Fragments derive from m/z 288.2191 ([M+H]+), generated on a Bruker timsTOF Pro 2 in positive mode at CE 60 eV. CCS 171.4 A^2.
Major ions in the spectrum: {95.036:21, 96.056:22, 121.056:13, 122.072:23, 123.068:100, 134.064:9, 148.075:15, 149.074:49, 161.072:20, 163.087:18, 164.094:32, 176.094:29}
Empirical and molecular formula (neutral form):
C16H25N5
Proposed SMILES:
CCc1cc(N2CCCCC2C(C)CC)n2ncnc2n1
